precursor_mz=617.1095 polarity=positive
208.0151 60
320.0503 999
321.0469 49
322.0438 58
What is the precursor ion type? [2M+Na]+. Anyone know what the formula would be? C12H15N3O2S2. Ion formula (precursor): C24H30N6NaO4S4+. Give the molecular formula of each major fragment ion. 208.0151 C6H7N3NaO2S+. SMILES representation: C(C)c1ccc(S(=O)(=O)Nc2nc(C)cc(C)n2)s1. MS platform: Bruker timsTOF Pro 2. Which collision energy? stepped 20/40/60 eV. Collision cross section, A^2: 239.4.
